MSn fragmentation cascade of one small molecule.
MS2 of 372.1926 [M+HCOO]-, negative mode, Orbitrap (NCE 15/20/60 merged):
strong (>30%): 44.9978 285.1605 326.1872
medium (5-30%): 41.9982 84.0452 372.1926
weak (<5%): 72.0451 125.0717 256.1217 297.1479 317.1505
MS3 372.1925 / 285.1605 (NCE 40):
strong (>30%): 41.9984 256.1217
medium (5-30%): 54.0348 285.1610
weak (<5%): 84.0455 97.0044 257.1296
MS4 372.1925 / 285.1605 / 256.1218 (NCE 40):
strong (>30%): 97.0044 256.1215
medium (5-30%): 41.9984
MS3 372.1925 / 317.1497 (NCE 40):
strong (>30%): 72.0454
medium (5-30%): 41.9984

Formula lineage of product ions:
C20H26N3O4-, minus C3H5NO2 gives C17H21N2O2-, minus C2H5 gives C15H16N2O2-
C20H26N3O4-, minus C3H5N gives C17H21N2O4-
1. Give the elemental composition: C19H25N3O2
2. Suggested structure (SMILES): CCc1onc(C)c1NC(=O)NCC1CCc2ccccc2CC1
